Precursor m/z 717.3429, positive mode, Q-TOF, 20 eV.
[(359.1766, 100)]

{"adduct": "[2M+H]+", "neutral_mass": "358.1693", "formula": "C20H23FN2O3"}
